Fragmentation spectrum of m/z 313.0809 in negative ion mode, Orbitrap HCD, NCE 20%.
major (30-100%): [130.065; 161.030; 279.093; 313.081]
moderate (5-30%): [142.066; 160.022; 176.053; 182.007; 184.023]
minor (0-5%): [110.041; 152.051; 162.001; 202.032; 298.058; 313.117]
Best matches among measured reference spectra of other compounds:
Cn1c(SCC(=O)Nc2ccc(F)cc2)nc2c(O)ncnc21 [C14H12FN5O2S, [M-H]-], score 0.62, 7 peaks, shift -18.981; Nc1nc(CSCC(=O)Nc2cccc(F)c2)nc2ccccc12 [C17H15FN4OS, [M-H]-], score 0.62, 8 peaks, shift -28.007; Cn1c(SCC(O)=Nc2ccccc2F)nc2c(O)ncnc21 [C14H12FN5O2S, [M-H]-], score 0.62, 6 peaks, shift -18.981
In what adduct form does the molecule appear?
[M-H]-
Neutral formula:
C17H15FN2OS
Precursor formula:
C17H14FN2OS-
Predicted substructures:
amide; thioether; benzene ring; indole; aryl fluoride
Compound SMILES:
Cc1[nH]c2ccccc2c1SCC(=O)Nc1ccc(F)cc1
